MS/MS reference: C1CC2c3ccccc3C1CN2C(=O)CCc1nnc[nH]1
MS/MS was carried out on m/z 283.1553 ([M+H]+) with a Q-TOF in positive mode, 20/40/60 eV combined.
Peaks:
# M/Z  Rel. Int.  label
96.0564  61  C4H6N3+
115.0551  8  C9H7+
124.0511  59  C5H6N3O+
127.0547  14  C10H7+
128.0626  81  C10H8+
141.0719  5  C11H9+
143.0861  100  C11H11+
160.1127  28  C11H14N+
283.1560  93  C16H19N4O+
